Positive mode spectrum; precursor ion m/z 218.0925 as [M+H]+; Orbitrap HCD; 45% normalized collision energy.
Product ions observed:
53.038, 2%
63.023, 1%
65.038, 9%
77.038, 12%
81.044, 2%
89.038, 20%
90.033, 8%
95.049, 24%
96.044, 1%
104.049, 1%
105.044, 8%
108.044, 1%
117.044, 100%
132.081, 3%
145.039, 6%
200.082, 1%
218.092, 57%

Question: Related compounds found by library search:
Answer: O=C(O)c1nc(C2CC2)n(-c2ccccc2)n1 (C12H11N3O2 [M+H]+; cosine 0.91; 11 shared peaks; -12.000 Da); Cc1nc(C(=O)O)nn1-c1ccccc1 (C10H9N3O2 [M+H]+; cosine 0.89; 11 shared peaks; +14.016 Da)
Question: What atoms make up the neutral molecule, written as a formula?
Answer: C11H11N3O2
Question: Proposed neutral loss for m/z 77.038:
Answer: C5H7N3O2
Question: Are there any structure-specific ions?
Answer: 77.038 = phenyl
Question: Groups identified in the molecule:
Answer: carboxylic acid, benzene ring
Question: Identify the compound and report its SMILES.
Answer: CCc1nc(C(=O)O)nn1-c1ccccc1
